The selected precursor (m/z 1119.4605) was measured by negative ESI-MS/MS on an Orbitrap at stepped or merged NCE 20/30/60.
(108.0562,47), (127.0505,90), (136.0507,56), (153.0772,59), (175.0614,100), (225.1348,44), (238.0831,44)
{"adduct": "[M+Cl]-", "formula": "C51H68N14O11S", "np_class": "Amino acids and Peptides > Oligopeptides > Linear peptides", "groups": "amide; lactam; thioether; benzene ring; indole; imidazole", "name": "litorin", "smiles": "CSCCC(NC(=O)C(Cc1ccccc1)NC(=O)C(Cc1cnc[nH]1)NC(=O)CNC(=O)C(NC(=O)C(C)NC(=O)C(Cc1c[nH]c2ccccc12)NC(=O)C(CCC(N)=O)NC(=O)C1CCC(=O)N1)C(C)C)C(N)=O"}
